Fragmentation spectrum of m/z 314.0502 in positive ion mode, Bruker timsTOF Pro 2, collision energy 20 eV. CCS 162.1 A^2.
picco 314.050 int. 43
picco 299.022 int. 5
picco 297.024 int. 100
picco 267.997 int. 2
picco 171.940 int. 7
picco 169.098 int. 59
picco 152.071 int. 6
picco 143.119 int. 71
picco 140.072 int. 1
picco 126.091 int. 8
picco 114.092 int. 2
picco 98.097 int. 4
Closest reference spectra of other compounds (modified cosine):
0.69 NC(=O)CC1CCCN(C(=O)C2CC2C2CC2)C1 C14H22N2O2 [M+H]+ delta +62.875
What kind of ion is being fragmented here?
[M+H]+
Monoisotopic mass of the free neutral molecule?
313.0426
Neutral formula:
C12H16BrN3O2
Key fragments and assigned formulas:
297.024 C12H14BrN2O2+, 169.098 C8H13N2O2+, 143.119 C7H15N2O+
Output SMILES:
CC1CCC(C(N)=O)CN1C(=O)c1cc(Br)c[nH]1
